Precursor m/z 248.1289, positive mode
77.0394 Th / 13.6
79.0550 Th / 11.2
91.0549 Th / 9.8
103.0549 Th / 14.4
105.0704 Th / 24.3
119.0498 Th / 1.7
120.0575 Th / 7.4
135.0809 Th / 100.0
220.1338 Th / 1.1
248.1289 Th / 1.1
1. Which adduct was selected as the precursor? [M+H-NH3]+
2. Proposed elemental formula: C14H20N2O3
3. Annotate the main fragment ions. 135.0809 C9H11O+, 105.0704 C8H9+, 103.0549 C8H7+
4. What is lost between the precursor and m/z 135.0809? C5H7NO2
5. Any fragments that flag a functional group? 91.0549 = benzyl/tropylium, 77.0394 = phenyl
6. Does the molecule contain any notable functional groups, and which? amide; methoxy; benzene ring
7. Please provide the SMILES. CCN(CC(N)=O)C(=O)C(C)c1ccc(OC)cc1
8. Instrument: Bruker timsTOF Pro 2
9. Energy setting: 20/40/60 eV combined
